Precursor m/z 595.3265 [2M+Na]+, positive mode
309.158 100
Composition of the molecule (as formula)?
C17H22N2O2
Give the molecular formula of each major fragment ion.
309.158 C17H22N2NaO2+
Instrument:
Bruker timsTOF Pro 2
Which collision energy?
20/40/60 eV combined
Collision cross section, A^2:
247.0
